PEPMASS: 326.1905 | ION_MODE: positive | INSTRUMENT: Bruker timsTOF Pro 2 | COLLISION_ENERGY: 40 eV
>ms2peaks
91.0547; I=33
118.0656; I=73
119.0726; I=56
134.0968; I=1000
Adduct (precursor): [M+H]+
Deduce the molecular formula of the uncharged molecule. C16H27N3O2S
Structure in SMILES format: CN(C)c1ccccc1CN1CCCCC1CNS(C)(=O)=O
